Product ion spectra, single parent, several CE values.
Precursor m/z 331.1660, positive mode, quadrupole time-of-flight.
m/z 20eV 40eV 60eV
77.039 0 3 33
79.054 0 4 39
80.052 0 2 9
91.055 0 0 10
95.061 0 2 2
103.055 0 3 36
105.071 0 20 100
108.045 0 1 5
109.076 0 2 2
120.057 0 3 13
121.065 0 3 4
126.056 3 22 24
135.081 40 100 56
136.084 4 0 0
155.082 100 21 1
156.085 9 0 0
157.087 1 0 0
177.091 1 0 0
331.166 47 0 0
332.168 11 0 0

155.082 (C7H11N2O2+) rules the low-energy spectrum, and 105.071 (C8H9+) rules the high-energy one.
In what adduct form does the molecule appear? [M+H]+
Base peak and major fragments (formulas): 155.082 C7H11N2O2+; 135.081 C9H11O+; 126.056 C6H8NO2+; 120.057 C8H8O+; 105.071 C8H9+; 103.055 C8H7+; 79.054 C6H7+; 77.039 C6H5+
Molecular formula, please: C18H22N2O4
Structure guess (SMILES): COc1ccccc1C(C)CC(=O)N1CC(c2cc(CO)on2)C1
